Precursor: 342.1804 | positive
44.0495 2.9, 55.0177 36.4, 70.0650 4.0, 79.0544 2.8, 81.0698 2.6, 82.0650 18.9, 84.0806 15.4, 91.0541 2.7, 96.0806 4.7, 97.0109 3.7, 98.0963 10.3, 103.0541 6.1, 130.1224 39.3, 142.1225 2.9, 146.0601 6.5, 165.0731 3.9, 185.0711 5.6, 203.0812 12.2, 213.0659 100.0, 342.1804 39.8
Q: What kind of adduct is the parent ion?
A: [M+H]+
Q: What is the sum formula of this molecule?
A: C19H23N3O3
Q: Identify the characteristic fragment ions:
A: 84.0806 = tetrahydropyridinium (piperidine type)
Q: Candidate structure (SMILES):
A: CCOC1CCCN(C(=O)Cn2cnc(-c3ccccc3)cc2=O)C1
Q: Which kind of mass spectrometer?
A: Orbitrap ID-X
Q: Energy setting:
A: stepped or merged NCE 20/30/60
